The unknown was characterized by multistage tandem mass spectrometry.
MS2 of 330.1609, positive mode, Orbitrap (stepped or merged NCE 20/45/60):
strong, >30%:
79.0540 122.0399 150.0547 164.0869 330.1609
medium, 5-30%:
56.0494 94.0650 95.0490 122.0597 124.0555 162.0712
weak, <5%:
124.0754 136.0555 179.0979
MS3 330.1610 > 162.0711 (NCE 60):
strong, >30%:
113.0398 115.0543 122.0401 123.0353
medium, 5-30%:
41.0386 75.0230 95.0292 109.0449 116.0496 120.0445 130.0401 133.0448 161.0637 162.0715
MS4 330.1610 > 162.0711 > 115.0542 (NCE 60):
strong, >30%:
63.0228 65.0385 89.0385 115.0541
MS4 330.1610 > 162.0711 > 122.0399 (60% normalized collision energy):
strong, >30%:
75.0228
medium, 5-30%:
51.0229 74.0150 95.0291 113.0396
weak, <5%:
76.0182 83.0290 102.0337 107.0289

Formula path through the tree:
C18H21FN3O2+ -(C8H12N2O2)-> C10H9FN+ -(CH2FN)-> C9H7+
C18H21FN3O2+ -(C8H12N2O2)-> C10H9FN+ -(C3H4)-> C7H5FN+
{"adduct": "[M+H]+", "formula": "C18H20FN3O2", "smiles": "CCc1cc(C(=O)NC2CCN(c3ccccc3F)C2)cc(=O)[nH]1"}
